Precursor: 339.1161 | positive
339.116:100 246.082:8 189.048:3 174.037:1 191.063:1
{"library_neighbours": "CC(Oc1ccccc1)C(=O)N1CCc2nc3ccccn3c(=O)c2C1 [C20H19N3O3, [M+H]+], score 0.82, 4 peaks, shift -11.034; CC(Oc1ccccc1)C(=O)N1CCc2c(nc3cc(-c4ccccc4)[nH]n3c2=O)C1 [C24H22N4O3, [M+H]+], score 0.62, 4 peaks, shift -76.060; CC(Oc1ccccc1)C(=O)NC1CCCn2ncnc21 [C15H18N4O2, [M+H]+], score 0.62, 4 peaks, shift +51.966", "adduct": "[M+H]+", "formula": "C19H18N2O2S", "precursor_ion": "C19H19N2O2S+", "fragments": "246.082 C13H14N2OS+, 189.048 C10H9N2S+", "smiles": "CC(Oc1ccccc1)C(=O)NCc1cncc(-c2cccs2)c1", "instrument": "Orbitrap ID-X", "collision_energy": "NCE 20%"}
